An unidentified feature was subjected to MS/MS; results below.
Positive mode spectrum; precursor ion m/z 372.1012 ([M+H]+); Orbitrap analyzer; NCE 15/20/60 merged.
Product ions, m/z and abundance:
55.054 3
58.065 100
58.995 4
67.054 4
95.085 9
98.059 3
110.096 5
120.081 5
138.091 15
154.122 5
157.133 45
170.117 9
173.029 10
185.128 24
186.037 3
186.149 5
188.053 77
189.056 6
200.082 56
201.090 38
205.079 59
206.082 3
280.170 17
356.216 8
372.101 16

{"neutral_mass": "371.0940", "precursor_ion": "C18H18N3O4S+", "fragments": "200.082 C11H10N3O+, 67.054 C5H7+", "formula": "C18H17N3O4S", "rdbe": "12", "class": "Benzenoids > Benzene and substituted derivatives > Benzenesulfonamides", "groups": "phenol; methoxy; aniline nitrogen; sulfonamide; benzene ring; pyridine", "smiles": "COc1ccc(S(=O)(=O)Nc2cccnc2Nc2ccc(O)cc2)cc1"}
